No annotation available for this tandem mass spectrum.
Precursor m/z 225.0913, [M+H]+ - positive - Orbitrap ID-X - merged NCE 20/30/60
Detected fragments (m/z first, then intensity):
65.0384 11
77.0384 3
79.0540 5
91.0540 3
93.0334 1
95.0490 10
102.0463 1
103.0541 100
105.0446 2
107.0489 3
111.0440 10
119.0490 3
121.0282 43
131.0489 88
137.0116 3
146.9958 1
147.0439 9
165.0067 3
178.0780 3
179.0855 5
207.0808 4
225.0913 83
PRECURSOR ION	C15H13O2+
FORMULA	C15H12O2
RDBE	10
CLASS	Chalcones and dihydrochalcones
SMILES	O=C(C=Cc1ccccc1)c1ccc(O)cc1
NAME	4'-Hydroxychalcone
